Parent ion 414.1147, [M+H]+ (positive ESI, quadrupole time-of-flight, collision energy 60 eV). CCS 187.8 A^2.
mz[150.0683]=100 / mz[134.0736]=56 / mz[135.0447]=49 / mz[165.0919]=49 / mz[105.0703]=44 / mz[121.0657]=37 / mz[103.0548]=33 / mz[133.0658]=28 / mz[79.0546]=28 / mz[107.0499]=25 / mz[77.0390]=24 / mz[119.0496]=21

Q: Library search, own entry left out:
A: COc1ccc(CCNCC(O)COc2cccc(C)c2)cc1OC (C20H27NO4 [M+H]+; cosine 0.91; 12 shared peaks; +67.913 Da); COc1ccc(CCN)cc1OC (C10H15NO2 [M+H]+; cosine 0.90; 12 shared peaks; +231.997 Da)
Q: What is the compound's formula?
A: C19H24ClNO5S
Q: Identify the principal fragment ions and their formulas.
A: 165.0919 C10H13O2+, 135.0447 C8H7O2+, 121.0657 C8H9O+, 105.0703 C8H9+, 103.0548 C8H7+
Q: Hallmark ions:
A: 121.0657 = methoxybenzyl; 107.0499 = hydroxybenzyl; 77.0390 = phenyl
Q: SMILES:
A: CCOc1cc(C)c(Cl)cc1S(=O)(=O)NCCc1ccc(OC)c(OC)c1
